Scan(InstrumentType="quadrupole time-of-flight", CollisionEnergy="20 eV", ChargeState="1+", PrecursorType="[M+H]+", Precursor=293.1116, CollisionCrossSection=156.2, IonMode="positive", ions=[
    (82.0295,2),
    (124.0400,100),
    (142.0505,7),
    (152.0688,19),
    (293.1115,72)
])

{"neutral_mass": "292.1035", "fragments": "152.0688 C6H9F3N+", "formula": "C12H15F3N2O3", "smiles": "Cc1nc(C(=O)N2CCCC(O)(C(F)(F)F)C2)c(C)o1", "name": "1-(2,5-dimethyl-1,3-oxazole-4-carbonyl)-3-(trifluoromethyl)piperidin-3-ol"}
